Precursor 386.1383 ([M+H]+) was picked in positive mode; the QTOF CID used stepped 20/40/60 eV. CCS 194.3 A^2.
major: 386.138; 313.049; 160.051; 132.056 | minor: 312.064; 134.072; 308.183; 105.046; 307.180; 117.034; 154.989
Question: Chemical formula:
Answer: C19H20ClN5O2
Question: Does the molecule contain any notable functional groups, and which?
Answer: amide, benzene ring, pyridine, imidazole, aryl chloride
Question: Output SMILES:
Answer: CC(C)CNC(=O)c1ccc(NC(=O)c2cncc3ncn(C)c23)cc1Cl
